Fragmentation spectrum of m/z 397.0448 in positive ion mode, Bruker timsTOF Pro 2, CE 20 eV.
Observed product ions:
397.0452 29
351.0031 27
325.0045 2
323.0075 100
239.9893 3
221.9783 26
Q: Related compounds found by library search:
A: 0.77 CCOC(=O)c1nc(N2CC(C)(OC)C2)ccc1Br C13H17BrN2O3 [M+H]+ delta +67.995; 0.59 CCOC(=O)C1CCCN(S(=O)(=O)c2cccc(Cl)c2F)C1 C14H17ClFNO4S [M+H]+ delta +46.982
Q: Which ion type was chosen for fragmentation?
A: [M+H]+
Q: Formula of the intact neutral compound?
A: C17H17ClN2O3S2
Q: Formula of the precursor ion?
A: C17H18ClN2O3S2+
Q: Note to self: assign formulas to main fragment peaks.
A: 351.0031 C15H12ClN2O2S2+; 323.0075 C14H12ClN2OS2+; 221.9783 C10H5ClNOS+
Q: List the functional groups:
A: ester; amide; thioether; benzene ring; thiazole; aryl chloride
Q: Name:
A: ethyl 4-[2-(2-chlorophenyl)-1,3-thiazole-4-carbonyl]thiomorpholine-3-carboxylate
Q: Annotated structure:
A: CCOC(=O)C1CSCCN1C(=O)c1csc(-c2ccccc2Cl)n1
